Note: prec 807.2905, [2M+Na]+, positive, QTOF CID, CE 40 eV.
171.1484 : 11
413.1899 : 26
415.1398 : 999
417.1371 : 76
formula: C20H25ClN2O4
precursor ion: C40H50Cl2N4NaO8+
groups: amide, lactam, benzene ring, aryl chloride
smiles: C1(=O)CC(C(=O)N2CCOCC3(CCOCC3)C2)CN1c1ccccc1Cl
name: 1-(2-chlorophenyl)-4-{3,8-dioxa-11-azaspiro[5.6]dodecane-11-carbonyl}pyrrolidin-2-one
